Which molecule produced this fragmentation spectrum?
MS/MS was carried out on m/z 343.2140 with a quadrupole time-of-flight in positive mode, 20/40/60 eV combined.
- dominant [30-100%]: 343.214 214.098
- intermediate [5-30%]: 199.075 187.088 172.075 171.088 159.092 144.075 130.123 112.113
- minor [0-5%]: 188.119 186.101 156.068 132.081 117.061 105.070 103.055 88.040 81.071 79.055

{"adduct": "[M+H]+", "formula": "C19H26N4O2", "smiles": "Cc1ccc(-n2cc(NC(=O)N(C)CC3(O)CCCC3)cn2)c(C)c1", "name": "1-[1-(2,4-dimethylphenyl)-1H-pyrazol-4-yl]-3-[(1-hydroxycyclopentyl)methyl]-3-methylurea"}
